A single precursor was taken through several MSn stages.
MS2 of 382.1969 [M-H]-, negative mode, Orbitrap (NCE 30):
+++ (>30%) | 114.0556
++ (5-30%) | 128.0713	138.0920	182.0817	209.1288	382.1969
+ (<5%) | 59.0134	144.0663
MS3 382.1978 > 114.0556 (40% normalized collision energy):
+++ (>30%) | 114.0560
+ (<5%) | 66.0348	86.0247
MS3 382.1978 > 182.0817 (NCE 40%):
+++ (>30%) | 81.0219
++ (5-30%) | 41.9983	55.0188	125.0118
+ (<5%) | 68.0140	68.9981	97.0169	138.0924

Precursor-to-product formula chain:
C18H28N3O6- -(C13H20N2O4)-> C5H8NO2-
C18H28N3O6- -(C9H16N2O3)-> C9H12NO3-
Deduce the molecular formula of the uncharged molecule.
C18H29N3O6
Report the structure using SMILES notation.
CCCNC(=O)C1OC1C(=O)NC(C(=O)N1CCCC1C(=O)O)C(C)CC
